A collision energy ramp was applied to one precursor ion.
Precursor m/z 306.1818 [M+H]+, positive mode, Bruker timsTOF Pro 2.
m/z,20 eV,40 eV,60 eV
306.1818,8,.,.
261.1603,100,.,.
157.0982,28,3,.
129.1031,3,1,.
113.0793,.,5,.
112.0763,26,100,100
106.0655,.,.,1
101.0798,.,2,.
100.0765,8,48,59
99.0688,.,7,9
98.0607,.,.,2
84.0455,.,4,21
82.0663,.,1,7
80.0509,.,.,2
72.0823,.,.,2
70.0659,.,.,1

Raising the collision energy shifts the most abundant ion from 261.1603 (C15H21N2O2+) to 112.0763 (C6H10NO+).
Question: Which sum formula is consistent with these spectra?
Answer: C16H23N3O3
Question: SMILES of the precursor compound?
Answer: CCc1cccc(NC(=O)CN2CCOC(C)C2C(N)=O)c1
Question: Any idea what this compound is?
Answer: (2R,3S)-4-{[(3-ethylphenyl)carbamoyl]methyl}-2-methylmorpholine-3-carboxamide
